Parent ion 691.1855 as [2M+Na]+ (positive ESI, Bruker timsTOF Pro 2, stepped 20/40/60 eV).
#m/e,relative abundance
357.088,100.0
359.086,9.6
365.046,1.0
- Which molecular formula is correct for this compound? C16H18N2O4S
- Parent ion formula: C32H36N4NaO8S2+
